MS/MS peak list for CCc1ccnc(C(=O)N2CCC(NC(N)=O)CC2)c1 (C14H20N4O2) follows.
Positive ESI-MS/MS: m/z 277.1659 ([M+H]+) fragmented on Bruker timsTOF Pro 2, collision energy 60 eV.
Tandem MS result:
Tall [above 30% of base peak]:
106.0656 [C7H8N+],77.0389 [C6H5+],79.0546
Short [below 5%]:
124.0761
CCS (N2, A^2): 163.5
